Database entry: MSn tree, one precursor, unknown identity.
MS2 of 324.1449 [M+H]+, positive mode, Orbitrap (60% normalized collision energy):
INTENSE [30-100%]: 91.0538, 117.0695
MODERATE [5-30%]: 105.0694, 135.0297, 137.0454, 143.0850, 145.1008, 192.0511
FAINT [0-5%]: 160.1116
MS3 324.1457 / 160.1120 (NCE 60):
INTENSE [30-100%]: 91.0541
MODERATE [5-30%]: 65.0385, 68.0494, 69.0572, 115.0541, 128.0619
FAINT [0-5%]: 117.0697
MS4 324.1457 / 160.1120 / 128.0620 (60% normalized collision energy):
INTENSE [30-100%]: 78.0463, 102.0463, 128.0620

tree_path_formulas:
C17H18N5O2+, minus C6H4N4O2 gives C11H14N+, minus CH6N gives C10H8+
FORMULA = C17H17N5O2
SMILES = O=C(c1cc(=O)n2[nH]cnc2n1)N1CCC(Cc2ccccc2)C1
